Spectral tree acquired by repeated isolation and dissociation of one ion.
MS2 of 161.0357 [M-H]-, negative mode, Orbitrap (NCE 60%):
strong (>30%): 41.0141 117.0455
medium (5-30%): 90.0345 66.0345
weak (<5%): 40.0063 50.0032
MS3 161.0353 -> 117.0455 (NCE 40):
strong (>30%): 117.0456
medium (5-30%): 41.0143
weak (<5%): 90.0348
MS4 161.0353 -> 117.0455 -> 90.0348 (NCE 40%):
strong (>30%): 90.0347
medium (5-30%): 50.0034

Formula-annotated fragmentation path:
C8H5N2O2- -(CO2)-> C7H5N2- -(CHN)-> C6H4N-
formula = C8H6N2O2
name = Indazole-3-carboxylic acid
smiles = [nH]1nc(C(=O)O)c2ccccc12
